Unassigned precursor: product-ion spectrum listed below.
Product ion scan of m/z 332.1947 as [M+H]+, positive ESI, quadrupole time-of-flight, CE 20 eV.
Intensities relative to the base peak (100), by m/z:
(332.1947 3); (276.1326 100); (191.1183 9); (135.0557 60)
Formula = C16H24F3N3O
Smiles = CCCN(CC(F)(F)F)C(=O)c1cc(C2CC2)n(C(C)(C)C)n1
